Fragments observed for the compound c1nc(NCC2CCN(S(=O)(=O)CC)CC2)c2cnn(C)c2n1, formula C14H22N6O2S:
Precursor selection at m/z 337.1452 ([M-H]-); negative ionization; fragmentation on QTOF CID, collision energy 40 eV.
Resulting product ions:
**Abundant, >30%** 148.063 [C6H6N5-]
**Less abundant, 5-30%** 108.012 [C2H6NO2S-], 121.052 [C5H5N4-], 245.152 [C12H17N6-]
**Low abundance, <5%** 79.982 [H2NO2S-], 133.039
CCS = 179.4
